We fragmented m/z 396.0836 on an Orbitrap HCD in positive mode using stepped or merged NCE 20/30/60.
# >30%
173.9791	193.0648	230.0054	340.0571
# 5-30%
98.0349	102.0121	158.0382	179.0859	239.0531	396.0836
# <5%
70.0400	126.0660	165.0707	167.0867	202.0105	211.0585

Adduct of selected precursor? [M+H]+. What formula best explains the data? C20H17N3O2S2. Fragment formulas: 340.0571 C17H14N3OS2+; 239.0531 C15H11OS+; 230.0054 C7H8N3O2S2+; 193.0648 C14H9O+; 179.0859 C14H11+; 173.9791 C4H4N3OS2+; 158.0382 C5H8N3OS+; 102.0121 C2H4N3S+. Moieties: amide; ketone; thioether; benzene ring. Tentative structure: CCC(=O)Nc1nnc(SCC(=O)c2ccc3c(c2)Cc2ccccc2-3)s1.
